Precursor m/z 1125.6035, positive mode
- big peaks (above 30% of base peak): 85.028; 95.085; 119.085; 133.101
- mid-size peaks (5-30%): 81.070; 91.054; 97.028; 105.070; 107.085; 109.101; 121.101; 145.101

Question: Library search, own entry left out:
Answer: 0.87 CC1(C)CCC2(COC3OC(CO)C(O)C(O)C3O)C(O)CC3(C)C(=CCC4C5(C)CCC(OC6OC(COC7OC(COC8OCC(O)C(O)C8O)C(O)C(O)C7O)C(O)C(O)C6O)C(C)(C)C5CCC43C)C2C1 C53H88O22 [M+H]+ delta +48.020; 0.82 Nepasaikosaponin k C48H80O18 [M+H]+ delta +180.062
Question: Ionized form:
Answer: [M+H]+
Question: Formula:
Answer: C54H92O24
Question: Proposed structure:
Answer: CC(CCC(OC1OC(COC2OC(CO)C(O)C(O)C2O)C(O)C(O)C1O)C(C)(C)O)C1CCC2(C)C3CC=C4C(CCC(OC5OC(COC6OC(CO)C(O)C(O)C6O)C(O)C(O)C5O)C4(C)C)C3(C)C(O)CC12C
Question: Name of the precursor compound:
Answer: Mogroside IV-A
Question: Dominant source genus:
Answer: Siraitia
Question: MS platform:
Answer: Orbitrap ID-X
Question: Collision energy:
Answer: 60% (normalized)
